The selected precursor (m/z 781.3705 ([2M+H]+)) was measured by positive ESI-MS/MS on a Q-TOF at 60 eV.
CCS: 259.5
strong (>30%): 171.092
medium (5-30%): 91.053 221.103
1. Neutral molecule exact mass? 390.1804
2. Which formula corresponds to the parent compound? C21H22N6O2
3. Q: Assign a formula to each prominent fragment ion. 221.103 C10H13N4O2+; 171.092 C11H11N2+; 91.053 C7H7+
4. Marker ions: 91.053 = benzyl/tropylium
5. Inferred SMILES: O=C1CN(c2ccnc(C(=O)NCc3ccc(Cn4ccnc4)cc3)c2)CCN1
6. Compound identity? N-({4-[(1H-imidazol-1-yl)methyl]phenyl}methyl)-4-(3-oxopiperazin-1-yl)pyridine-2-carboxamide
